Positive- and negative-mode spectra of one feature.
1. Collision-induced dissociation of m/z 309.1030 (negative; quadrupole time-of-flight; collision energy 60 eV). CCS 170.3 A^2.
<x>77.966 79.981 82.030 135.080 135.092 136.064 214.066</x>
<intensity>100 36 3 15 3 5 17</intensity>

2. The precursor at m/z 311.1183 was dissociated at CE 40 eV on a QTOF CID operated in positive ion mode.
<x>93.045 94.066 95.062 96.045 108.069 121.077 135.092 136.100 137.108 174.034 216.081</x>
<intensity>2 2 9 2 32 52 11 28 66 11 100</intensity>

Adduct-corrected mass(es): 310.1103 from 309.1030 as [M-H]-, 310.1110 from 311.1183 as [M+H]+.
formula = C13H18N4O3S
fragments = from the [M+H]+ precursor, 216.081 C8H14N3O2S+; 137.108 C8H13N2+; 136.100 C8H12N2+; 121.077 C7H9N2+; 108.069 C6H8N2+
smiles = Cc1oncc1CNS(=O)(=O)c1c2c(nn1C)CCCC2
